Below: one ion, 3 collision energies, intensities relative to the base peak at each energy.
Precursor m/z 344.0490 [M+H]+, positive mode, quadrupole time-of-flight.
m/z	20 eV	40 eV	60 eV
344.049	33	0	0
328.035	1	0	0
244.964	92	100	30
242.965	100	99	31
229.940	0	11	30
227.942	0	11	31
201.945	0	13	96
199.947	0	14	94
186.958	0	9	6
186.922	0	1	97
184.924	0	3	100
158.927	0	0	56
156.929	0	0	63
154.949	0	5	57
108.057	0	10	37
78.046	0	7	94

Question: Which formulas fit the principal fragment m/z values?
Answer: 242.965 C9H8BrO3+; 199.947 C7H5BrO2+; 154.949 C6H4Br+; 108.057 C7H8O+
Question: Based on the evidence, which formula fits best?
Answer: C14H18BrNO4
Question: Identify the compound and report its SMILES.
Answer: COc1cc(Br)c(OC)c(C(=O)NCC2CCCO2)c1
Question: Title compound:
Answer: 3-bromo-2,5-dimethoxy-N-[(oxolan-2-yl)methyl]benzamide
